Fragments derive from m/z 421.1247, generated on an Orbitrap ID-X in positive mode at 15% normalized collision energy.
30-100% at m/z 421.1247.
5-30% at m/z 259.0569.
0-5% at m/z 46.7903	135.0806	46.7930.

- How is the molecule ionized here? [M+H]+
- Molecule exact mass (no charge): 420.1177
- What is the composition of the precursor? C20H25N2O4S2+
- Assigned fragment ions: 259.0569 C10H15N2O2S2+
- Propose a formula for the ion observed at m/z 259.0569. C10H15N2O2S2+
- Precursor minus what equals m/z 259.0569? C10H10O2
- Based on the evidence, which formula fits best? C20H24N2O4S2
- Rings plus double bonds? 10
- Substructures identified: amide, sulfonamide, benzene ring, piperidine, pyrrolidine, thiophene
- Assigned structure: CCOc1ccc(CC(=O)N2CC3CC2CC3NS(=O)(=O)c2cccs2)cc1
